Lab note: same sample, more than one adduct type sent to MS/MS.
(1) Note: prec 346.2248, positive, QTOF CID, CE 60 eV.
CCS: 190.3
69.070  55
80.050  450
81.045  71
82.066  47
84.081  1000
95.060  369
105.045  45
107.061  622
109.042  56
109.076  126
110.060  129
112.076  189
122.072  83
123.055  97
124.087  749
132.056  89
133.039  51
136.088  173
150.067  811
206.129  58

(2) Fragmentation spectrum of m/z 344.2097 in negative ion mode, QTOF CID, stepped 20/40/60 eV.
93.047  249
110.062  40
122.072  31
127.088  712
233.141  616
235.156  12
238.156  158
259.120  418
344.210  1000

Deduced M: 345.2175 from 346.2248 as [M+H]+, 345.2170 from 344.2097 as [M-H]-.
1. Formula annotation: C18H27N5O2
2. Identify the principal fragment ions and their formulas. from the [M-H]- precursor, 259.120 C13H15N4O2-; 238.156 C12H20N3O2-; 233.141 C12H17N4O-; 127.088 C6H11N2O-; 93.047 C5H5N2-
3. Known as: N-cyclopentyl-3-{1H,4H,5H,6H,7H-pyrazolo[4,3-c]pyridine-5-carbonyl}piperidine-1-carboxamide
4. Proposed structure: O=C(NC1CCCC1)N1CCCC(C(=O)N2CCc3[nH]ncc3C2)C1
